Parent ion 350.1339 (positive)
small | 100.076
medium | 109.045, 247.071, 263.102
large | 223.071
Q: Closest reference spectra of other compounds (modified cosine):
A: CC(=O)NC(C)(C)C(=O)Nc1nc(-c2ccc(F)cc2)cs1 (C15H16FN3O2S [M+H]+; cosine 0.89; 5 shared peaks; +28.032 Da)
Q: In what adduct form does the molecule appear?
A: [M+H]+
Q: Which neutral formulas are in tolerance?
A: C17H17F6N (+0.3 ppm), C10H20N7O5P (+0.8 ppm), C17H20FN3O2S (+1.7 ppm), C14H24NO7P (-6.9 ppm), C13H16FN9S (+9.4 ppm); 78 CHNOPSFCl formulas within 10 ppm
Q: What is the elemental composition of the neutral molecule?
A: C17H20FN3O2S
Q: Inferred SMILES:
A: C(c1ccccc1F)c1sc(NC(=O)C(C)(C)NC(C)=O)nc1C
Q: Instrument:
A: Bruker timsTOF Pro 2
Q: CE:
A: 40 eV
Q: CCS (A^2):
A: 183.4
